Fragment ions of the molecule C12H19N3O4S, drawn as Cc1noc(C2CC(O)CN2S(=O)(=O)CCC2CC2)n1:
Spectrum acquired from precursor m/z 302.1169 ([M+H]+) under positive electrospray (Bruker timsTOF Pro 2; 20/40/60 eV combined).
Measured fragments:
masses = [86.0603, 136.1126, 154.1232, 218.0851, 302.1170]
heights = [0.20, 0.02, 0.20, 1.00, 0.03]
ion = ["C4H8NO+", "", "", "C9H16NO3S+", "C12H20N3O4S+"]
